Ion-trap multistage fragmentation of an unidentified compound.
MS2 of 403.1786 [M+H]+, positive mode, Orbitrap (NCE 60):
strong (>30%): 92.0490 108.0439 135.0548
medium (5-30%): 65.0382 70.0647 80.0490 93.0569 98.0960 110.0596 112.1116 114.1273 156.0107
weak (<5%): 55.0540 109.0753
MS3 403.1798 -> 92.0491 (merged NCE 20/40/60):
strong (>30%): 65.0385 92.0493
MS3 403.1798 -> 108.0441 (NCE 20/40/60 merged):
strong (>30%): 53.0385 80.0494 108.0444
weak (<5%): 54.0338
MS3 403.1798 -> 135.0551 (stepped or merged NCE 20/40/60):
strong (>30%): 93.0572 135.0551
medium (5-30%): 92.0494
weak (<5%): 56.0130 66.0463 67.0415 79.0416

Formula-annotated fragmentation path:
C20H27N4O3S+ -(C14H21N3O3S)-> C6H6N+
C20H27N4O3S+ -(C13H20N2O2S)-> C7H7N2O+
- Deduce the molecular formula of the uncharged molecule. C20H26N4O3S
- Structure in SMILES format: CC1CC(C)CN(S(=O)(=O)c2ccc(NC(=O)NCc3cccnc3)cc2)C1
